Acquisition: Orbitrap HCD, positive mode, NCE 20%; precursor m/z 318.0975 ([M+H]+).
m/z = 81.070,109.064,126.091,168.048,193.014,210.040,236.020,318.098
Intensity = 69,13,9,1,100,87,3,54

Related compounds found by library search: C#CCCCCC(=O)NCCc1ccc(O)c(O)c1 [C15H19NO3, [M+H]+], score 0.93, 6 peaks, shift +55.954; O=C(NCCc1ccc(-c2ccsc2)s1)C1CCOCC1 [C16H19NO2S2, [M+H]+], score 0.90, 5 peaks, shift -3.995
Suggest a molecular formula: C17H19NOS2
Which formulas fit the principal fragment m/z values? 210.040 C10H12NS2+, 193.014 C10H9S2+, 126.091 C7H12NO+, 109.064 C7H9O+, 81.070 C6H9+
Which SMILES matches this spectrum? O=C(NCCc1ccc(-c2cccs2)s1)C1CC=CCC1
Can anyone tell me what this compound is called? N-(2-{[2,2'-bithiophene]-5-yl}ethyl)cyclohex-3-ene-1-carboxamide
